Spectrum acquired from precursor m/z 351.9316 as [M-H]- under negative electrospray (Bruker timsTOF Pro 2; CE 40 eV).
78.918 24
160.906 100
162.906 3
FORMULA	C10H12BrNO4S2
FRAGMENTS	160.906 C4H2BrS-; 78.918 Br-
SMILES	CC1CCN(S(=O)(=O)c2sccc2Br)C1C(=O)O
